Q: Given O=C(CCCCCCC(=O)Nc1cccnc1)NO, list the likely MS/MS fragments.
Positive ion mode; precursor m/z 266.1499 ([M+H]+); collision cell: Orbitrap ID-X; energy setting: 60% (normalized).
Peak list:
Ion m/z    rel_int    Ion
55.0541    63         C4H7+
68.0493    70         C4H6N+
69.0697    22         C5H9+
78.0336    103        C5H4N+
95.0601    999        C5H7N2+
96.0442    54         C5H6NO+
121.0395   65         C6H5N2O+
